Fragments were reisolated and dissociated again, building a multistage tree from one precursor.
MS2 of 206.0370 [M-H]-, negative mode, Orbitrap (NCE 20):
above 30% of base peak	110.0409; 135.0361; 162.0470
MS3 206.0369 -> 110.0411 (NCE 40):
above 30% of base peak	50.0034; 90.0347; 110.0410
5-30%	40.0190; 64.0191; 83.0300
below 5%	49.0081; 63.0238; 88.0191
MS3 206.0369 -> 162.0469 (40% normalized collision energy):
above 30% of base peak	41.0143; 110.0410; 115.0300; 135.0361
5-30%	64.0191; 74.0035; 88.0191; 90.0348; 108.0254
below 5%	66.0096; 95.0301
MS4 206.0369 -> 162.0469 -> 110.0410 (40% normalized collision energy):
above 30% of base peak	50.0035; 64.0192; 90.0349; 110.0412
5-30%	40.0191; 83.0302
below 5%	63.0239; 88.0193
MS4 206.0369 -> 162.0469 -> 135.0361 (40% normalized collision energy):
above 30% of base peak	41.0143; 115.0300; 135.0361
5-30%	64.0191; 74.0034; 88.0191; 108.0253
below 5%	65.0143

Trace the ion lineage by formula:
C9H5FN3O2- -(CO2)-> C8H5FN3- -(C2N2)-> C6H5FN-
C9H5FN3O2- -(CO2)-> C8H5FN3- -(CHN)-> C7H4FN2-
Formula: C9H6FN3O2
Name: 2-(4-fluorophenyl)-2H-1,2,3-triazole-4-carboxylic acid
Smiles: O=C(O)c1cnn(-c2ccc(F)cc2)n1
